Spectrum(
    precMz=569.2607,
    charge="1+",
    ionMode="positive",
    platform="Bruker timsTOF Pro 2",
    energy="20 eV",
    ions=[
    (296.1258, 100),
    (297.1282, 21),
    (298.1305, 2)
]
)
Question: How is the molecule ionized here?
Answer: [2M+Na]+
Question: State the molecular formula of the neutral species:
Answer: C16H19NO3
Question: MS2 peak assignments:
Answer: 296.1258 C16H19NNaO3+
